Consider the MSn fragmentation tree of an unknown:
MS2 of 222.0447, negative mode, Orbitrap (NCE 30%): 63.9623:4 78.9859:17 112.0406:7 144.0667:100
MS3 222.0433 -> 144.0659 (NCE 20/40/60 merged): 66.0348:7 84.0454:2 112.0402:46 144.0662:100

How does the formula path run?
C7H12NO5S- -(CH2O2S)-> C6H10NO3-
{"adduct": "[M-H]-", "formula": "C7H13NO5S", "smiles": "COC1CC(C(=O)O)N(S(C)(=O)=O)C1"}
